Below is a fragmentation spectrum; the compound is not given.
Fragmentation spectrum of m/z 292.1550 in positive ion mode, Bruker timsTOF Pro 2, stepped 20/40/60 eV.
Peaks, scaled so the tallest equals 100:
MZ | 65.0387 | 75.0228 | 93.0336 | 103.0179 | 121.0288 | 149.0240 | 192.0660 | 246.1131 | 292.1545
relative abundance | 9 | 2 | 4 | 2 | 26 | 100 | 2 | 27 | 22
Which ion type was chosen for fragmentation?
[M+H]+
neutral_monoisotopic_mass:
291.1471
Best-matching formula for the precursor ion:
C16H22NO4+
What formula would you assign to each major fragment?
246.1131 C14H16NO3+; 149.0240 C8H5O3+; 121.0288 C7H5O2+; 93.0336 C6H5O+; 65.0387 C5H5+
Formula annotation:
C16H21NO4
Canonical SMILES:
CCOCC1CCCN(C(=O)c2ccc(C(=O)O)cc2)C1
